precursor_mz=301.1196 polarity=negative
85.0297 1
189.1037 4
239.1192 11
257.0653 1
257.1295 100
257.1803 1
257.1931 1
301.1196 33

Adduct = [M-H]-
Formula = C16H18N2O4
Fragments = 257.1295 C15H17N2O2-; 239.1192 C15H15N2O-; 189.1037 C11H13N2O-
Smiles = O=C1CCCCN1c1cccc(NC(=O)C2(C(=O)O)CC2)c1
Instrument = Orbitrap ID-X
Collision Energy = 20% (normalized)
